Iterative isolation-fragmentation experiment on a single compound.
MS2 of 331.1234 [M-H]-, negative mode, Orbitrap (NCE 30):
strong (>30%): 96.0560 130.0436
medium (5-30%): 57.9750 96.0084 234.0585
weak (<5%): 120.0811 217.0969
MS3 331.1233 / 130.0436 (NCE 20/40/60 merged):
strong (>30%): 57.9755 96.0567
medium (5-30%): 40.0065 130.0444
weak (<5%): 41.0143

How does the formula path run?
C16H19N4O2S-, minus C12H11NO2 gives C4H8N3S-
Formula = C16H20N4O2S
Smiles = CC(C)=NNC1=NC(=O)C(CC(=O)Nc2cc(C)cc(C)c2)S1
